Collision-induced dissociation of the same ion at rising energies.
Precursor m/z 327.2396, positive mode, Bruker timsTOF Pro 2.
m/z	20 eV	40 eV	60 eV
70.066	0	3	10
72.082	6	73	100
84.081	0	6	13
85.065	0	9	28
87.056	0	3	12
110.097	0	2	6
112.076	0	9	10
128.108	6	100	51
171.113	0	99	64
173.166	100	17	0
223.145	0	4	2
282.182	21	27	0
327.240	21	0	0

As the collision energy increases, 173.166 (C9H21N2O+) gives way to 72.082 (C4H10N+) as the dominant ion.
{"adduct": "[M+H]+", "fragments": "282.182 C14H24N3O3+, 173.166 C9H21N2O+, 171.113 C8H15N2O2+, 128.108 C7H14NO+, 85.065 C5H9O+, 84.081 C5H10N+, 72.082 C4H10N+, 70.066 C4H8N+", "formula": "C16H30N4O3", "smiles": "C1CCOC1CN(CCN(C)C)C(=O)NC1CCC(=O)NC1C", "name": "3-[2-(dimethylamino)ethyl]-1-(2-methyl-6-oxopiperidin-3-yl)-3-[(oxolan-2-yl)methyl]urea"}
